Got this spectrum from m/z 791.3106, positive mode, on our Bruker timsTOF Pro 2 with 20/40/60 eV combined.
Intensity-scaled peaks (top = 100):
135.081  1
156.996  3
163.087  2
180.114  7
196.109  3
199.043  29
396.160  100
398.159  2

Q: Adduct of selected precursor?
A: [2M+H]+
Q: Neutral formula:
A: C18H25N3O5S
Q: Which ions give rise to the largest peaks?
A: 180.114 C9H14N3O+; 156.996 C6H5O3S+
Q: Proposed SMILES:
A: CCCOc1ccc(S(=O)(=O)N2CCC(C3(C)NC(=O)NC3=O)CC2)cc1
